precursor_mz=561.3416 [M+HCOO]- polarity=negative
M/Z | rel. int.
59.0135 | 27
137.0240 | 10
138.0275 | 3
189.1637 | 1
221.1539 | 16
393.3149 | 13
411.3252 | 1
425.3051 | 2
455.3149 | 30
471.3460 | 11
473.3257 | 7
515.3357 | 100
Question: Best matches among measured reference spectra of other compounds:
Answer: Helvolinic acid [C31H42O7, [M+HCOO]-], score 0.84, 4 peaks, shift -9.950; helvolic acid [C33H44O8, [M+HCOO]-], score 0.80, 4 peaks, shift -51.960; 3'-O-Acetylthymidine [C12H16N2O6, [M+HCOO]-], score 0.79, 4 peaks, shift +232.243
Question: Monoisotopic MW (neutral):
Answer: 516.3451
Question: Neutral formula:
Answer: C31H48O6
Question: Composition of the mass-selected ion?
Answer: C32H49O8-
Question: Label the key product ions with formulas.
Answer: 515.3357 C31H47O6-, 455.3149 C29H43O4-, 59.0135 C2H3O2-
Question: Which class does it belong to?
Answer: Steroids and steroid derivatives / Steroid esters
Question: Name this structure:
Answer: fusidic acid
Question: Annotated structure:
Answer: O(C(C)=O)C1CC2(C)C(CC(O)C3C4(C)CCC(O)C(C)C4CCC32C)C1=C(CCC=C(C)C)C(=O)O
Question: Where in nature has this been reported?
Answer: Escherichia coli
Question: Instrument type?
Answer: Orbitrap ID-X
Question: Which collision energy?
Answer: NCE 20
